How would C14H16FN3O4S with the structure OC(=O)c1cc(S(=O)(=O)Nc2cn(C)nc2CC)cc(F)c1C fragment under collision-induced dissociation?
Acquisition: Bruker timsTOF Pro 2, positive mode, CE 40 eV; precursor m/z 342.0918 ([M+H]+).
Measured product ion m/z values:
peak 69.0448 0.197; peak 70.0525 0.416; peak 83.0604 0.084 = C4H7N2+; peak 84.0683 0.882; peak 93.0449 0.050 = C5H5N2+; peak 110.0717 0.427 = C5H8N3+; peak 124.0875 1.000; peak 125.0952 0.415
